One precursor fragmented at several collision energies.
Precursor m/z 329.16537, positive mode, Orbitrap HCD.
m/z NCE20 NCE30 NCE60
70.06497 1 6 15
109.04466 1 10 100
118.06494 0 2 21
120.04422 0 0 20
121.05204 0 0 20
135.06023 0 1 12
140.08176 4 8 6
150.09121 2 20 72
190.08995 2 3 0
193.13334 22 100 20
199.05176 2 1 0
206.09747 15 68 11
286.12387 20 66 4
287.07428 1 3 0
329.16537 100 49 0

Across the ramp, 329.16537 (C19H22FN2O2+) is the base peak at the low end and 109.04466 (C7H6F+) at the high end.
What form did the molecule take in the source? [M+H]+
What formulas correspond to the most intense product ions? 286.12387 C17H17FNO2+; 206.09747 C12H13FNO+; 193.13334 C11H17N2O+; 150.09121 C9H12NO+; 121.05204 C7H7NO+; 120.04422 C7H6NO+; 118.06494 C8H8N+; 109.04466 C7H6F+
What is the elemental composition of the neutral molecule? C19H21FN2O2
SMILES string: COc1ccccc1N1CCN(C(=O)Cc2cccc(F)c2)CC1
